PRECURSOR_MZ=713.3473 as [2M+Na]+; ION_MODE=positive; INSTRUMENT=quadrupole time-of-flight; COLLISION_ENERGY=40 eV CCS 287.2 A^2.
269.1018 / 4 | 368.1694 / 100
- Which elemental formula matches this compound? C17H23N5O3
- Calculated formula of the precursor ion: C34H46N10NaO6+
- Can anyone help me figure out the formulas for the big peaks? 368.1694 C17H23N5NaO3+
